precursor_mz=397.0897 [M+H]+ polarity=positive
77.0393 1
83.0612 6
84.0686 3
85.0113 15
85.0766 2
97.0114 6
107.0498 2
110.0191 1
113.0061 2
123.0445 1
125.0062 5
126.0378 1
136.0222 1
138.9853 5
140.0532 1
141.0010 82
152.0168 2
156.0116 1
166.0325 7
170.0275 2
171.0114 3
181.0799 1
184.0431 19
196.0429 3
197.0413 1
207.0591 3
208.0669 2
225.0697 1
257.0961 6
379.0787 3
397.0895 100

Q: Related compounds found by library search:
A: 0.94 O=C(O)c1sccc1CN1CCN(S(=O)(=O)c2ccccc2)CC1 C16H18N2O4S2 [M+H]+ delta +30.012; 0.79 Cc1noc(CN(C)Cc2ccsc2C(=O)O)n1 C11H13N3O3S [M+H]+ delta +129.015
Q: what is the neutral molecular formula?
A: C17H20N2O5S2
Q: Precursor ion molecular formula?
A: C17H21N2O5S2+
Q: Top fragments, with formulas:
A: 184.0431 C8H10NO2S+, 141.0010 C6H5O2S+, 85.0113 C4H5S+
Q: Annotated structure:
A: COc1ccc(S(=O)(=O)N2CCN(Cc3ccsc3C(=O)O)CC2)cc1
Q: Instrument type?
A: Bruker timsTOF Pro 2
Q: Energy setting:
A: stepped 20/40/60 eV
Q: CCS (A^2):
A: 192.1
